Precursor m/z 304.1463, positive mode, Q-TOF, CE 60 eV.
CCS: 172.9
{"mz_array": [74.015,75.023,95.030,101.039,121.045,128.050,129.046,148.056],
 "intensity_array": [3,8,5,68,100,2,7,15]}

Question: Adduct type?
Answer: [M+H]+
Question: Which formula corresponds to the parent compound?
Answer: C16H18FN3O2
Question: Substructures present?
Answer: amide, tertiary amine, benzene ring, piperidine, aryl fluoride
Question: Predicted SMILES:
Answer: NC(=O)C1CCN(Cc2coc(-c3cccc(F)c3)n2)CC1
